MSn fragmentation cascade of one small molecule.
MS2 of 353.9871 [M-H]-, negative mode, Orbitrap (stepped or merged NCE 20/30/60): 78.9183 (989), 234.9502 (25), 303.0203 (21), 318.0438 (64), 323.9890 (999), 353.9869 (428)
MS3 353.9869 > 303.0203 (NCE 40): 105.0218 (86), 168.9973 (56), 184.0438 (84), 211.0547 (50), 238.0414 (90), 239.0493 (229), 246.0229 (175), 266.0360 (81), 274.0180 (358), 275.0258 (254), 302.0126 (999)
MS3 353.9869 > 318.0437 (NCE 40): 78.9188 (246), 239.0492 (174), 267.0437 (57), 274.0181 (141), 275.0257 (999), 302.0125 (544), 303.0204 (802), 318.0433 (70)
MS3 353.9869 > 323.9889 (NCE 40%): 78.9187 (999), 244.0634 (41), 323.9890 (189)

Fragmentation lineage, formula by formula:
C16H9BrN3O2- -(NO)-> C16H9BrN2O-
Assigned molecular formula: C16H10BrN3O2. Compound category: Indoles and derivatives / Hydroxyindoles. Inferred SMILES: O=Nc1c(-c2c(O)[nH]c3cc(Br)ccc23)[nH]c2ccccc12.
